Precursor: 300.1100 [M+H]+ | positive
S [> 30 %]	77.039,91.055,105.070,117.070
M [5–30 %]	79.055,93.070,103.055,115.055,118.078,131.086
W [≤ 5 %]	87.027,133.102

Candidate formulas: C10H21NO7S (-3.8 ppm), C14H21NO2S2 (+4.5 ppm), C14H13F4N3 (-6.1 ppm), C9H13F4N5O2 (+7.3 ppm), C9H19F2N5S2 (-7.6 ppm); 34 CHNOPSFCl formulas within 10 ppm. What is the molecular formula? C14H21NO2S2. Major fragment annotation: 133.102 C10H13+, 131.086 C10H11+, 118.078 C9H10+, 117.070 C9H9+, 115.055 C9H7+, 87.027 C4H7S+, 79.055 C6H7+, 77.039 C6H5+. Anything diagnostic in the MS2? 77.039 = phenyl. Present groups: sulfonamide, thioether, benzene ring. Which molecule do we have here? 4-tert-butyl-N-[(thietan-3-yl)methyl]benzene-1-sulfonamide. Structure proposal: CC(C)(C)c1ccc(S(=O)(=O)NCC2CSC2)cc1. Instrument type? Bruker timsTOF Pro 2. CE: 60 eV.
